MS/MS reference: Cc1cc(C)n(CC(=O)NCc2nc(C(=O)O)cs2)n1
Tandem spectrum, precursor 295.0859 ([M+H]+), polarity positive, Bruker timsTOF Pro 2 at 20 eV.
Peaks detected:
<peaks>
97.0763 (87) C5H9N2+,
98.0065 (23) C4H4NS+,
109.0766 (396) C6H9N2+,
137.0715 (580) C7H9N2O+,
157.0068 (38) C5H5N2O2S+,
199.0174 (105) C7H7N2O3S+,
277.0758 (162) C12H13N4O2S+,
295.0866 (1000) C12H15N4O3S+
</peaks>
Ion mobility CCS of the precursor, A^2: 158.6
